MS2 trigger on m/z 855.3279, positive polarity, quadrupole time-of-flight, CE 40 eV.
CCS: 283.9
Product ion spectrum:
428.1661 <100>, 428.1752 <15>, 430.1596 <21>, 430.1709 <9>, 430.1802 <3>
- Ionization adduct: [2M+H]+
- Which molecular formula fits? C19H29N3O4S2
- Parent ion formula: C38H59N6O8S4+
- Which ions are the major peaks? 428.1661 C19H30N3O4S2+
- Suggested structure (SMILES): CC1CCSCCN1CC(=O)Nc1ccc(C)c(S(=O)(=O)N2CCOCC2)c1
